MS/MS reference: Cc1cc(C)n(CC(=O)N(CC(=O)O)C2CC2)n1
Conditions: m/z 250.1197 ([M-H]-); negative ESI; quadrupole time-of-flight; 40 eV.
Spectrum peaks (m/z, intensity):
94.029  20 C5H4NO- | 95.062  100 C5H7N2- |
107.062  88 C6H7N2- | 108.055  2 |
109.077  15 C6H9N2- | 114.056  60 C5H8NO2- |
120.033  7 C6H4N2O- | 135.057  92 C7H7N2O-
Ion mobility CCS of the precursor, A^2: 161.6
